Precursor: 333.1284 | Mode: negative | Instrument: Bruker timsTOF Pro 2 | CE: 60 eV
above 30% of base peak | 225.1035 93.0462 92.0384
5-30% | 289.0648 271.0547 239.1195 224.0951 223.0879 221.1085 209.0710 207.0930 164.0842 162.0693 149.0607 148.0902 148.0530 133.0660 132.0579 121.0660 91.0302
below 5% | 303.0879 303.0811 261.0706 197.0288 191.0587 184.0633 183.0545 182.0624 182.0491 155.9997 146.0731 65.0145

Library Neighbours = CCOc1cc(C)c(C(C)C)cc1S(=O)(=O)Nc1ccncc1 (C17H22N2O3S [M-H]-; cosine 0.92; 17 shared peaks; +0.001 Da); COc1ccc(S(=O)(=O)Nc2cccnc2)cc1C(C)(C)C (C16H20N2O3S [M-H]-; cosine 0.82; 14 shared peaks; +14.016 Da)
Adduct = [M-H]-
Neutral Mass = 334.1351
Formula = C17H22N2O3S
Fragments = 93.0462 C5H5N2-; 92.0384 C5H4N2-; 91.0302 C5H3N2-
Groups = sulfonamide, benzene ring, pyridine
Smiles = CCOc1ccc(C(C)(C)C)cc1S(=O)(=O)Nc1ccncc1
